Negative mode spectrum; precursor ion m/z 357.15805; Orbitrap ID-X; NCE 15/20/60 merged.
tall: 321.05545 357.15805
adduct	[M+Cl]-
formula	C17H26N2O4
